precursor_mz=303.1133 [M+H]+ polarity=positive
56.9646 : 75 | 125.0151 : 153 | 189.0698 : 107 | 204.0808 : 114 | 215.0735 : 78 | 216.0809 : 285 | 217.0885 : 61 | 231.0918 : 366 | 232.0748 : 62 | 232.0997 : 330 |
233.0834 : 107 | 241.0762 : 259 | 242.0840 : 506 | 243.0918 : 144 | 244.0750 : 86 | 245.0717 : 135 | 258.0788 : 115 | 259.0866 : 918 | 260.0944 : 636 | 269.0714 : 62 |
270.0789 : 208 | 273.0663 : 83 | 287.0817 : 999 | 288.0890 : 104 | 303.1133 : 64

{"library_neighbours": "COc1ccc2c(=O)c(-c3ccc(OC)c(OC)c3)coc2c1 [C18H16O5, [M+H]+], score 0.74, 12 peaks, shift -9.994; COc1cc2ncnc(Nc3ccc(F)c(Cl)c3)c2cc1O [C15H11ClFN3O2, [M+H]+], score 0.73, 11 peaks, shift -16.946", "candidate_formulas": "C13H20Cl2N4 (-1.6 ppm), C19H14N2O2 (+1.6 ppm), C16H18ClF3 (+3.7 ppm); 27 CHNOPSFCl formulas within 5 ppm", "formula": "C19H14N2O2", "smiles": "COc1nc2c(c(-c3ccco3)c1C#N)CCc1ccccc1-2", "instrument": "Orbitrap ID-X", "collision_energy": "NCE 60%"}
